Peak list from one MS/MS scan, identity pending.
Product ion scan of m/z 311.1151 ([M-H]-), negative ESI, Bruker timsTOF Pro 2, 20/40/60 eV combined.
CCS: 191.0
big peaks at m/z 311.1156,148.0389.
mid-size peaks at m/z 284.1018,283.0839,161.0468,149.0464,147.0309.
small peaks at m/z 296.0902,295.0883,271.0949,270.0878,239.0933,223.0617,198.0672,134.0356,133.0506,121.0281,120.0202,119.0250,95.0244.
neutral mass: 312.1222
precursor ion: C16H15N4O3-
fragments: 283.0839 C14H11N4O3-; 149.0464 C6H5N4O-; 148.0389 C8H6NO2-
neutral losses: C2H4 (ethylene) to 283.0839
formula: C16H16N4O3
rdbe: 11
groups: ester, aniline nitrogen, benzene ring, pyrimidine
smiles: n1cnc2onc(C)c2c1NCc1ccc(C(=O)OCC)cc1
